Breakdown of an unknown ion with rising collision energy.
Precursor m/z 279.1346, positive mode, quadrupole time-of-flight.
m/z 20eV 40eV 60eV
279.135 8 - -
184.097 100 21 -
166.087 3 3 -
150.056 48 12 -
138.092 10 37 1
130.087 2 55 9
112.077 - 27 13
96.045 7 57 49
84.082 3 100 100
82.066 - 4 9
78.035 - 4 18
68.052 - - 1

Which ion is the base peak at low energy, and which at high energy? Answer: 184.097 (C9H14NO3+) and 84.082 (C5H10N+), respectively.
Adduct: [M+H]+
Formula: C14H18N2O4
Smiles: CC1(C(=O)O)CCN(C(=O)CCn2ccccc2=O)C1
